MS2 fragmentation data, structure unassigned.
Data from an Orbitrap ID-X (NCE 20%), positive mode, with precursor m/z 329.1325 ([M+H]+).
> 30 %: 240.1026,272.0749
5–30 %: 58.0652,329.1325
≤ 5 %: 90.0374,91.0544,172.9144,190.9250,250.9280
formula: C18H20N2O2S
smiles: COc1ccc2nc3ccc(OC)cc3c(SCCCN)c2c1
